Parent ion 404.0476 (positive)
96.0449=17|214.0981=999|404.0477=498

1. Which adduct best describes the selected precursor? [M+H]+
2. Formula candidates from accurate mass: C14H17Cl2F2NO6 (+0.6 ppm), C18H14ClN3O4S (+2.4 ppm), C22H8F3N3S (+3.0 ppm); 223 CHNOPSFCl formulas within 10 ppm
3. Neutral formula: C18H14ClN3O4S
4. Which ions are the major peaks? 214.0981 C12H12N3O+
5. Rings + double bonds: 13
6. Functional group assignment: amide; phenol; aniline nitrogen; sulfonamide; benzene ring; pyridine; aryl chloride
7. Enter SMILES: O=C(Nc1ccncc1)c1cccc(NS(=O)(=O)c2cccc(Cl)c2O)c1
8. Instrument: Bruker timsTOF Pro 2
9. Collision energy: 20 eV
10. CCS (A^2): 186.5
